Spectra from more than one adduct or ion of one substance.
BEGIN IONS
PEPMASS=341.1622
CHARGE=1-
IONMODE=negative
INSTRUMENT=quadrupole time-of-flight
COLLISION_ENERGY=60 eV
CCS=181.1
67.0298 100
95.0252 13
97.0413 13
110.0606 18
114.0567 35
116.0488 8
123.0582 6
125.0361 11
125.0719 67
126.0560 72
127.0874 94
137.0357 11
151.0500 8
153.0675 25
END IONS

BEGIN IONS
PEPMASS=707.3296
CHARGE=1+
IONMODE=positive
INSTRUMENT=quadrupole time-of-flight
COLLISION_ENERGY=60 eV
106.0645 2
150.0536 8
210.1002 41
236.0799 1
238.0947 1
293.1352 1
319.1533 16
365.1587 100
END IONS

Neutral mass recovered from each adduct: 342.1695 from 341.1622 as [M-H]-; 342.1702 from 707.3296 as [2M+Na]+.
Formula	C18H22N4O3
Fragments	from the [2M+Na]+ precursor, 365.1587 C18H22N4NaO3+; 319.1533 C17H20N4NaO+; 210.1002 C11H13N3Na+; 150.0536 C6H9NNaO2+
Smiles	O=C(CN1CCCC1C(=O)O)NCc1ccccc1Cn1cccn1
